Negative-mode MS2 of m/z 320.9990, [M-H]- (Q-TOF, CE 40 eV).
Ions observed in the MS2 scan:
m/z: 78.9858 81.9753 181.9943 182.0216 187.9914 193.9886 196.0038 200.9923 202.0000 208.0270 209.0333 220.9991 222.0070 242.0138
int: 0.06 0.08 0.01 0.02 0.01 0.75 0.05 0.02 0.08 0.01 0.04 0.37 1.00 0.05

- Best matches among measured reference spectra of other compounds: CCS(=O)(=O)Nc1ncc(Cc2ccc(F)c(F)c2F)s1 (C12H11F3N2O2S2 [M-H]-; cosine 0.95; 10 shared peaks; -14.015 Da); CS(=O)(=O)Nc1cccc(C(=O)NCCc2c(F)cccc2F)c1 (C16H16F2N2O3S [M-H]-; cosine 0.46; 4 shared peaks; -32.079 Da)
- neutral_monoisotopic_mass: 322.0058
- Which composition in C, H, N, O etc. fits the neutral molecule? C11H9F3N2O2S2
- Elemental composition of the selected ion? C11H8F3N2O2S2-
- Rings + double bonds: 7
- Present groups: sulfonamide, benzene ring, thiazole, aryl fluoride
- Structure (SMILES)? CS(=O)(=O)Nc1ncc(Cc2ccc(F)c(F)c2F)s1
- Identified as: N-{5-[(2,3,4-trifluorophenyl)methyl]-1,3-thiazol-2-yl}methanesulfonamide
